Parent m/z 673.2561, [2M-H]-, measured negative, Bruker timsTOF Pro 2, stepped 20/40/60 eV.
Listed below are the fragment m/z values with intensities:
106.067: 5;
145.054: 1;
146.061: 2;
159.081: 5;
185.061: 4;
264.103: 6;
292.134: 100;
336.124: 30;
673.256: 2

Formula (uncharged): C20H19NO4. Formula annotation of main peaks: 336.124 C20H18NO4-; 292.134 C19H18NO2-; 264.103 C17H14NO2-; 159.081 C11H11O-; 106.067 C7H8N-. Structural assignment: N(C(=O)C1CC12CCOc1ccccc12)c1cccc(CC(=O)O)c1.
